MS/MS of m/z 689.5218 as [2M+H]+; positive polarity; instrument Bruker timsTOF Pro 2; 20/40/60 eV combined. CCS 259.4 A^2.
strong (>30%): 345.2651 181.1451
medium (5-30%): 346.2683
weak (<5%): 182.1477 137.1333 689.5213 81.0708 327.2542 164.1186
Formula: C20H32N4O
Elemental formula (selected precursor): C40H65N8O2+
Key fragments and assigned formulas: 345.2651 C20H33N4O+; 181.1451 C9H17N4+
Structure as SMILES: Cn1cnnc1CC1CCN(C(=O)C2CCC3CCCCC3C2)CC1
Exam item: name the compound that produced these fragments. 1-(decahydronaphthalene-2-carbonyl)-4-[(4-methyl-4H-1,2,4-triazol-3-yl)methyl]piperidine
